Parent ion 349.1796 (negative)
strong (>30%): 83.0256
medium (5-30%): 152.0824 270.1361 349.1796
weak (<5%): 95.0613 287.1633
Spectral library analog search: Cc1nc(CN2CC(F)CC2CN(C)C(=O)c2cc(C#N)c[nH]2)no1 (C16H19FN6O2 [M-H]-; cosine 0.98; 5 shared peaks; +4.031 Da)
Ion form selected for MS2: [M-H]-
Determine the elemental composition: C16H23FN6O2
Exercise: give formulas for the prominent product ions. 152.0824 C7H10N3O-; 83.0256 C3H3N2O-
Neutral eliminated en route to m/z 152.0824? C9H12FN3O
Tentative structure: CCc1cc(C(=O)N(C)CC2CC(F)CN2Cc2noc(C)n2)[nH]n1
Which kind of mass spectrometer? Bruker timsTOF Pro 2
Which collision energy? 20/40/60 eV combined
CCS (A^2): 183.3
